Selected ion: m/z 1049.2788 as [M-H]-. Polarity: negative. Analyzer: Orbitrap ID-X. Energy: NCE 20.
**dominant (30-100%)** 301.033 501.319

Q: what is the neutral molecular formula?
C47H54O27
Molecule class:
Flavonoid glycosides
Q: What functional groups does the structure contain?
ester; phenol; alcohol; glycoside; benzene ring
What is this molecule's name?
Camelliquercetiside A
Top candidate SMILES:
CC1OC(OCC2OC(Oc3c(-c4ccc(O)c(O)c4)oc4cc(O)cc(O)c4c3=O)C(OC(=O)C=Cc3ccc(O)cc3)C(OC3OCC(O)C(O)C3O)C2O)C(O)C(OC2OC(CO)C(O)C(O)C2O)C1O
